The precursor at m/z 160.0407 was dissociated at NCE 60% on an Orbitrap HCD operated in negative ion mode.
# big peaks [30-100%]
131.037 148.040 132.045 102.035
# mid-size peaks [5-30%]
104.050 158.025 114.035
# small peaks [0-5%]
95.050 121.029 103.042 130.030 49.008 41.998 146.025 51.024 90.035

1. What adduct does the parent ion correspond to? [M-H]-
2. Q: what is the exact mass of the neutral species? 161.0477
3. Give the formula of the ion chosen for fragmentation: C9H6NO2-
4. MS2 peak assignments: 132.045 C8H6NO-, 131.037 C8H5NO-, 102.035 C7H4N-
5. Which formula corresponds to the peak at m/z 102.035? C7H4N-
6. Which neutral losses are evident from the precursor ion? CO (carbon monoxide) to 132.045
7. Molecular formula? C9H7NO2
8. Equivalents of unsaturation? 7
9. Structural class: Indoles and derivatives / Hydroxyindoles
10. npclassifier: Alkaloids; Tryptophan alkaloids; Simple indole alkaloids
11. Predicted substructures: aldehyde, phenol, benzene ring, indole
12. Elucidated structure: O=Cc1c[nH]c2cccc(O)c12
13. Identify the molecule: 4-hydroxy-1H-indole-3-carbaldehyde
14. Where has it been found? Arabidopsis thaliana
